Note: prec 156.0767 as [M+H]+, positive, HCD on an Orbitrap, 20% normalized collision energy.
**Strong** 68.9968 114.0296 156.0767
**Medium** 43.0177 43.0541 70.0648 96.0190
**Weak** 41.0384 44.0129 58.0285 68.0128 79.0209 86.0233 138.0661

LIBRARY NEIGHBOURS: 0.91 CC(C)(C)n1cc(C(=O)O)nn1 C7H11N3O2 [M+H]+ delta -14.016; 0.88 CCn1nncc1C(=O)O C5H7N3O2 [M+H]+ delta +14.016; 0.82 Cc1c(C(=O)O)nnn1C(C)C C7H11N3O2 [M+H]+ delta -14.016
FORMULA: C6H9N3O2
FRAGMENTS: 114.0296 C3H4N3O2+, 96.0190 C3H2N3O+, 43.0541 C3H7+, 41.0384 C3H5+
SMILES: CC(C)n1cc(C(=O)O)nn1
